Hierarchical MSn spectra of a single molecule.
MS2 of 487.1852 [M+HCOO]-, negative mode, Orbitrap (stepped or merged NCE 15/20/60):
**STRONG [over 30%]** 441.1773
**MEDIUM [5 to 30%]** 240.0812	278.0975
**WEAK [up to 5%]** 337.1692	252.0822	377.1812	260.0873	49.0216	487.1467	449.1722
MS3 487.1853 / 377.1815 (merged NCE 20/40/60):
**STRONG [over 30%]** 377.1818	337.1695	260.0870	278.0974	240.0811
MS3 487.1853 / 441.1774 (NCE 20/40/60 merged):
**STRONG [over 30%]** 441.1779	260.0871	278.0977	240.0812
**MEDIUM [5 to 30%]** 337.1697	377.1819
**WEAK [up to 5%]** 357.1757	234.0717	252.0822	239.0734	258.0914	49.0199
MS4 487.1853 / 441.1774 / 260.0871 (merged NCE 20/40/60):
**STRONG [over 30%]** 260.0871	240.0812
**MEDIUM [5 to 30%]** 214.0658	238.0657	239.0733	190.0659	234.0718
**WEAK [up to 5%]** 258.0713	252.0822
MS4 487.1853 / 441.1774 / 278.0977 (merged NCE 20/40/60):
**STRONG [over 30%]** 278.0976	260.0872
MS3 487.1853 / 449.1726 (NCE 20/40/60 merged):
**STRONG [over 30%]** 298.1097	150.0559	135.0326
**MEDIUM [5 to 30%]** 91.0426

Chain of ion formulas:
C26H26F3N2O4-, minus C2H3FO4 gives C24H23F2N2-
C26H26F3N2O4-, minus CH2O2 gives C25H24F3N2O2-, minus C7H13F2NO2 gives C18H11FN-
C26H26F3N2O4-, minus C3H2 gives C23H24F3N2O4-
Give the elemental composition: C25H25F3N2O2
Structure, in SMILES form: C(=Cc1cc(F)c(C2c3[nH]c4ccccc4c3CC(C)N2CC(C)(C)F)c(F)c1)C(=O)O
